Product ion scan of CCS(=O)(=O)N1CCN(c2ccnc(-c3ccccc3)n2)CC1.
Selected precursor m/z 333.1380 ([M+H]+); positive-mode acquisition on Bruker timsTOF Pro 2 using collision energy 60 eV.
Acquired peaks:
82.054;0.06 <C4H6N2+>
104.051;0.10
129.058;0.28
155.061;0.30 <C10H7N2+>
156.069;1.00 <C10H8N2+>
171.091;0.08
184.088;0.36 <C11H10N3+>
185.095;0.18
186.103;0.08 <C11H12N3+>
198.103;0.37 <C12H12N3+>
212.119;0.22 <C13H14N3+>
239.130;0.08 <C14H15N4+>
Ion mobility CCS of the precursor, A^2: 176.0
